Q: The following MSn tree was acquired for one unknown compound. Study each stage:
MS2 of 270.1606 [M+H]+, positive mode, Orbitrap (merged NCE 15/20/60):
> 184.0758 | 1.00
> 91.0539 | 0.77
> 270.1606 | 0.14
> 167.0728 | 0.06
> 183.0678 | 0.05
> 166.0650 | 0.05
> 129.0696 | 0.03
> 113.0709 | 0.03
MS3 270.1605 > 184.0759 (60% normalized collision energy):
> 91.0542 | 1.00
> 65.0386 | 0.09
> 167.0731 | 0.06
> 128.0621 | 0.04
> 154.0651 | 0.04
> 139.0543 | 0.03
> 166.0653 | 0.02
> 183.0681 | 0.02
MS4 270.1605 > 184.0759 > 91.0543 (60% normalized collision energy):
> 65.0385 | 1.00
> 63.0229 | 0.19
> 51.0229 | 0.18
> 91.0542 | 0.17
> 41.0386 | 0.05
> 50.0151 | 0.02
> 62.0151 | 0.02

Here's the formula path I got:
C16H20N3O+ -(C4H10N2)-> C12H10NO+ -(C5H3NO)-> C7H7+
What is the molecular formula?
C16H19N3O
Which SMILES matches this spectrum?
O=C(c1cccn1Cc1ccccc1)N1CCNCC1
